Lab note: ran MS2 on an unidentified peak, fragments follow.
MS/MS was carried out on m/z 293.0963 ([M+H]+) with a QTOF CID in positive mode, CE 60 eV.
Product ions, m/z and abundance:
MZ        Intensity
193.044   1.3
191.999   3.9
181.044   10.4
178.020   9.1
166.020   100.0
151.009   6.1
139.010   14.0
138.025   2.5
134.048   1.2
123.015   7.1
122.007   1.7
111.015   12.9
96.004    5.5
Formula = C14H16N2O3S
Smiles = COc1cccc2sc(NC(=O)C3CCCOC3)nc12
